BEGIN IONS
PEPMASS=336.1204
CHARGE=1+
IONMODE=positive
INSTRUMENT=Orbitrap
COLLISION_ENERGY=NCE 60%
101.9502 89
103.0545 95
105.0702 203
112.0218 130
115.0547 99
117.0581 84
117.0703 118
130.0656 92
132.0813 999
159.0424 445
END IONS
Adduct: [M+H]+
Formula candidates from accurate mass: C18H16F3NO2 (-0.6 ppm), C12H18FN3O7 (+0.7 ppm), C9H18F4N5O2P (-0.9 ppm), C21H15F2NO (+2.8 ppm), C13H19F6NS (-3.3 ppm); 36 CHNOPSFCl formulas within 5 ppm
Formula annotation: C18H16F3NO2
Note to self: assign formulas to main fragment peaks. 132.0813 C9H10N+, 117.0703 C9H9+, 105.0702 C8H9+
Functional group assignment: amide; alcohol; benzene ring; trifluoromethyl
Enter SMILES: c1ccc(C(F)(F)F)cc1C(O)C(=O)N1CCc2ccccc2C1
